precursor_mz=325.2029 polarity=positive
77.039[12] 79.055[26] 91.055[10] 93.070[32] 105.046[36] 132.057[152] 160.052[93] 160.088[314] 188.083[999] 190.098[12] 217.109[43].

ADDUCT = [M+H]+
CANDIDATE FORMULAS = C19H24N4O (+1.9 ppm), C19H32S2 (+3.3 ppm), C18H29ClN2O (-3.8 ppm), C15H32O5S (-4.4 ppm), C18H28O5 (+6.0 ppm); 24 CHNOPSFCl formulas within 10 ppm
FORMULA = C19H24N4O
PRECURSOR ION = C19H25N4O+
RDBE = 10
GROUPS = amide; pyridine; pyrazole
SMILES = CCn1ncc2cc(C(=O)N3CC4(CCC4)C3C3CC3)c(C)nc21
INSTRUMENT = Bruker timsTOF Pro 2
COLLISION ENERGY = 40 eV
CCS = 184.1
